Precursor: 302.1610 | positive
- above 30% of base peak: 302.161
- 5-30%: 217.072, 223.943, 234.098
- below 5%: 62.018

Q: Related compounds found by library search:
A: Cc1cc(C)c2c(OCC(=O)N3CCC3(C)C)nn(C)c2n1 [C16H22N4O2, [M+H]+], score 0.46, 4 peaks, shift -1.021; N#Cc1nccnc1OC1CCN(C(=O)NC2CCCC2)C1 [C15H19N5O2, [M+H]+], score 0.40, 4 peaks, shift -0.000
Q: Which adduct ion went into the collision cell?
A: [M+H]+
Q: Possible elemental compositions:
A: C15H19N5O2 (-0.5 ppm), C10H22F3N5S (-3.6 ppm), C10H19F4N5O (+3.8 ppm), C12H25F2NO3S (+4.7 ppm); 12 CHNOPSFCl formulas within 5 ppm
Q: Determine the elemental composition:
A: C15H19N5O2
Q: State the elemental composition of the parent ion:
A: C15H20N5O2+
Q: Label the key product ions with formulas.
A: 234.098 C10H12N5O2+; 217.072 C10H9N4O2+
Q: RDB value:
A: 9
Q: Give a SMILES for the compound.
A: Cc1cc(=O)nc(-n2ncc(C(=O)NC3CCCC3)c2C)[nH]1
Q: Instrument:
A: Orbitrap ID-X
Q: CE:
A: NCE 20%
